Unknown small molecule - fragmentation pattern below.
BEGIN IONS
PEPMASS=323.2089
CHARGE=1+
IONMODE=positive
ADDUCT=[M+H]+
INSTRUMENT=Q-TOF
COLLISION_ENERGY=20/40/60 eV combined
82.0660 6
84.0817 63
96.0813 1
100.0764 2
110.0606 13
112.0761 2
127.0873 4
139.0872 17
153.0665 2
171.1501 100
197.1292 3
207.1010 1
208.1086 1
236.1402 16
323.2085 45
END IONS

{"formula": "C16H26N4O3", "smiles": "CCc1cc(CNC(=O)N2CCCC2CN2CCOCC2)on1", "name": "N-[(3-ethyl-1,2-oxazol-5-yl)methyl]-2-[(morpholin-4-yl)methyl]pyrrolidine-1-carboxamide"}
